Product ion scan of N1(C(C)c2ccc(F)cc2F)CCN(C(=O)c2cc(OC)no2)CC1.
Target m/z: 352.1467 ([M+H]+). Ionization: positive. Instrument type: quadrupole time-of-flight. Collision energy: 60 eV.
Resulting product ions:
m/z	75.024	95.030	98.024	101.039	121.045	126.019	129.045	141.052
Intensity	0.151	0.055	0.041	1.000	0.600	0.196	0.130	0.486
